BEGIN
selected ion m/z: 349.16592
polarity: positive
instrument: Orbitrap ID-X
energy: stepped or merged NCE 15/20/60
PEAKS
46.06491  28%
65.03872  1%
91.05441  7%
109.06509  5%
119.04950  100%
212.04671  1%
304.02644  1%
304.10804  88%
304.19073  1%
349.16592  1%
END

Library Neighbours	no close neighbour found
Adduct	[M+H]+
Candidate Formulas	C20H20N4O2 (+0.1 ppm), C16H25FO7 (+0.6 ppm), C12H22ClFN8O (-0.8 ppm), C13H17FN10O (+4.5 ppm), C17H26F2O3S (+4.5 ppm); 30 CHNOPSFCl formulas within 5 ppm
Formula	C20H20N4O2
Fragments	304.10804 C18H14N3O2+, 119.04950 C8H7O+, 91.05441 C7H7+, 46.06491 C2H8N+
Neutral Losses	C2H7N (dimethylamine or ethylamine) to 304.10804
Smiles	Cc1ccc(C(=O)Nc2c(C(=O)N(C)C)cnn2-c2ccccc2)cc1
